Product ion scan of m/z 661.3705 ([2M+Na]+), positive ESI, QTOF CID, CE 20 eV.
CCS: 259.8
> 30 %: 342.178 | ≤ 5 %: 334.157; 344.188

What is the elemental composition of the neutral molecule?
C17H25N3O3
